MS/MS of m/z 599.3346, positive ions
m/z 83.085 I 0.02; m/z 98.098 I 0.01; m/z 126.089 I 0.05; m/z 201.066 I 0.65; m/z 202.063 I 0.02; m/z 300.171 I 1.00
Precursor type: [2M+H]+
What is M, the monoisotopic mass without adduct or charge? 299.1634
Give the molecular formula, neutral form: C17H21N3O2
Precursor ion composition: C34H43N6O4+
Product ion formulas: 300.171 C17H22N3O2+, 201.066 C11H9N2O2+
Annotated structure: Cc1c[nH]c(=O)n1-c1ccc(C(=O)N2CCCCCC2)cc1
State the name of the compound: 1-[4-(azepane-1-carbonyl)phenyl]-5-methyl-2,3-dihydro-1H-imidazol-2-one
Instrument: Bruker timsTOF Pro 2
CE: 60 eV
Collision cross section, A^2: 250.9
